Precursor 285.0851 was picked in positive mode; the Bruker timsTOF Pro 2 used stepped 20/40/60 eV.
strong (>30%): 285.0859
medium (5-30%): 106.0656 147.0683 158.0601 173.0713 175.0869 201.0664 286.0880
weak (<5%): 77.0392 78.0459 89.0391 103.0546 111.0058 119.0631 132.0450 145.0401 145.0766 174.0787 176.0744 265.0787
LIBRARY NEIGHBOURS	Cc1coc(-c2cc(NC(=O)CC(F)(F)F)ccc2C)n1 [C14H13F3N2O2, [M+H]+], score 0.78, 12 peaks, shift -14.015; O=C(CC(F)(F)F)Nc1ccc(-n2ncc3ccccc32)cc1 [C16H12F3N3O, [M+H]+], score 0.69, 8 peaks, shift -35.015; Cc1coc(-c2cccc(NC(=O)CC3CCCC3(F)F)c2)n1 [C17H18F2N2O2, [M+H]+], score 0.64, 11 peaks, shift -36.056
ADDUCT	[M+H]+
FORMULA	C13H11F3N2O2
PRECURSOR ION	C13H12F3N2O2+
SMILES	Cc1coc(-c2cccc(NC(=O)CC(F)(F)F)c2)n1
